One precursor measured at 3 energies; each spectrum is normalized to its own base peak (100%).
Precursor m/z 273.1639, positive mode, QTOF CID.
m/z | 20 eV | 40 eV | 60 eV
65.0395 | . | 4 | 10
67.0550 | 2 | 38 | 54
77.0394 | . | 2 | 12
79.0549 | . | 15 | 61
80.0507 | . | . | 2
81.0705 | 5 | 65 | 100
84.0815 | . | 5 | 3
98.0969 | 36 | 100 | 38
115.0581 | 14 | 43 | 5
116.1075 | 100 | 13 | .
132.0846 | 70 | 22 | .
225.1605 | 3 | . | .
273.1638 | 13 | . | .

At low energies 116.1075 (C6H14NO+) dominates the spectrum; 81.0705 (C6H9+) does so at high energies.
How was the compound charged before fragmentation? [M+H]+. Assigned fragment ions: 132.0846 C6H14NS+, 116.1075 C6H14NO+, 115.0581 C6H11S+, 98.0969 C6H12N+, 81.0705 C6H9+, 79.0549 C6H7+, 77.0394 C6H5+, 67.0550 C5H7+. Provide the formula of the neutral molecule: C13H24N2O2S. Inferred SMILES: CSC1CCC(NC(=O)NC2CCCCC2O)C1.
